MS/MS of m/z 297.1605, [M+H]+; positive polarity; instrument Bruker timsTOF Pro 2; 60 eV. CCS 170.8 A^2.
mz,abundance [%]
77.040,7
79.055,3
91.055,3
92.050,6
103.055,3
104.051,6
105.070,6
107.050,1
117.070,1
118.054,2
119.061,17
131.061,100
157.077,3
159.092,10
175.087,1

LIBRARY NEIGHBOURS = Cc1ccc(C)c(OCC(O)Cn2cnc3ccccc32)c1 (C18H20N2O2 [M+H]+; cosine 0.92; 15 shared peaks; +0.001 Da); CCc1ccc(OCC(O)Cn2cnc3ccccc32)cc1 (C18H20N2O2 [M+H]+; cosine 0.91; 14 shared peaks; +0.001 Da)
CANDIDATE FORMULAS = C18H20N2O2 (+2.5 ppm), C10H24N4O4S (+4.7 ppm), C10H25ClN6S (-6.0 ppm), C14H26ClFO3 (-7.5 ppm); 24 CHNOPSFCl formulas within 10 ppm
FORMULA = C18H20N2O2
FRAGMENTS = 159.092 C10H11N2+; 131.061 C8H7N2+; 119.061 C7H7N2+; 105.070 C8H9+; 77.040 C6H5+
GROUPS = alcohol; benzene ring; imidazole
SMILES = Cc1cccc(OCC(O)Cn2cnc3ccccc32)c1C
